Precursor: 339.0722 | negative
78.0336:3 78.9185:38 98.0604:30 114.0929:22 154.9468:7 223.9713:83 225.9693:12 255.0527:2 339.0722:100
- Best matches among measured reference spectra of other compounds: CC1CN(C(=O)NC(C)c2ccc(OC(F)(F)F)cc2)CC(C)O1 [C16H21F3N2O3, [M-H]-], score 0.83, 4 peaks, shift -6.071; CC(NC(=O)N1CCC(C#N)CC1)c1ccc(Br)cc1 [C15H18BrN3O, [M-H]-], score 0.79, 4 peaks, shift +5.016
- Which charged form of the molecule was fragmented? [M-H]-
- Formula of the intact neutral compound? C15H21BrN2O2
- Substructure-indicative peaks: 78.9185 = bromide
- Which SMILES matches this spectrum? N(C(=O)N1CCCC(C)(O)C1)C(C)c1ccc(Br)cc1
- Instrument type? Bruker timsTOF Pro 2
- Energy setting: 20/40/60 eV combined
- Collision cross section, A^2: 174.0
